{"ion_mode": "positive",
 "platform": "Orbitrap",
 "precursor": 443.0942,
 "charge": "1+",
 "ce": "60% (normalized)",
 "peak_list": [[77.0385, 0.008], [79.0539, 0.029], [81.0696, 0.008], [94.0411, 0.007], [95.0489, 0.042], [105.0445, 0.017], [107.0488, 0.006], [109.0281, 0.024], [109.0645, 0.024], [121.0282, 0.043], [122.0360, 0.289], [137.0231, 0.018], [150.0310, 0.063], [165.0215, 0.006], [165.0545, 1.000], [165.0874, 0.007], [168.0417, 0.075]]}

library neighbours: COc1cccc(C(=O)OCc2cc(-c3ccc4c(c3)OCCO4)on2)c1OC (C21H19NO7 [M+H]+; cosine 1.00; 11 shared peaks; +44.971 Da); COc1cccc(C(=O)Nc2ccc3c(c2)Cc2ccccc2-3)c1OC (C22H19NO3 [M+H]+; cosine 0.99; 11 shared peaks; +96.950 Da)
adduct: [M+H]+
neutral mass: 442.0866
formula: C21H19ClN4O3S
fragments: 165.0545 C9H9O3+; 121.0282 C7H5O2+; 95.0489 C6H7O+
groups: amide; methoxy; benzene ring; pyrazole; thiazole; aryl chloride
smiles: COc1cccc(C(=O)N(CCn2cccn2)c2nc3c(Cl)cccc3s2)c1OC
